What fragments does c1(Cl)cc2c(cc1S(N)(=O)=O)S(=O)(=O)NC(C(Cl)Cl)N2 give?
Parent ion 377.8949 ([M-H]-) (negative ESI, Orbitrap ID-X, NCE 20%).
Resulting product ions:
{110.0067 [27] [C5H4NS-] 214.9681 [27] [C7H4ClN2O2S-] 241.9787 [1000] [C8H5ClN3O2S-] 305.9405 [985] [C8H5ClN3O4S2-]}
